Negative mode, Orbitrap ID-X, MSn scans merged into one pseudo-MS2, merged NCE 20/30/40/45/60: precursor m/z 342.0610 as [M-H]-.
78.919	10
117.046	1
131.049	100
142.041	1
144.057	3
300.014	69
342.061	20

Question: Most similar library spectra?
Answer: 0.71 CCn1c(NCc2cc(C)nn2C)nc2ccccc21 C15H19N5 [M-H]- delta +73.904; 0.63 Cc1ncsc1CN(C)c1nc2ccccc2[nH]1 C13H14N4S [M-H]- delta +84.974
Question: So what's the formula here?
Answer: C17H18BrN3
Question: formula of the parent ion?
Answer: C17H17BrN3-
Question: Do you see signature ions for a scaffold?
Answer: 78.919 = bromide
Question: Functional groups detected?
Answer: benzene ring, imidazole, aryl bromide
Question: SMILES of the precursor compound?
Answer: CC(C)n1c(NCc2ccc(Br)cc2)nc2ccccc21
Question: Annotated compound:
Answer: N-[(4-BROMOPHENYL)METHYL]-1-(PROPAN-2-YL)-1H-1,3-BENZODIAZOL-2-AMINE
